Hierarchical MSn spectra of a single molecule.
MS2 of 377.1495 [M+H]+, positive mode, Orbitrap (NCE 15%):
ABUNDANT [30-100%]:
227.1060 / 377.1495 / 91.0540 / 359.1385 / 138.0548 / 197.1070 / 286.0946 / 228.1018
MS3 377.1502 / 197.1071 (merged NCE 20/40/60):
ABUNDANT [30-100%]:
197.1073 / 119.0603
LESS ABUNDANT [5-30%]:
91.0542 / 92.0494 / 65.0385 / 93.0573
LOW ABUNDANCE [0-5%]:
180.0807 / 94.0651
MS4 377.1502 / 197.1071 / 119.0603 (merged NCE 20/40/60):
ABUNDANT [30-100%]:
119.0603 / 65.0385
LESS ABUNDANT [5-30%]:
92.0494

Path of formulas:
C22H21N2O4+, minus C9H8O4 gives C13H13N2+, minus C6H6 gives C7H7N2+
Provide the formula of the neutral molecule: C22H20N2O4
In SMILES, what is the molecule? COc1cccc(C=NNc2ccccc2C(=O)O)c1OCc1ccccc1
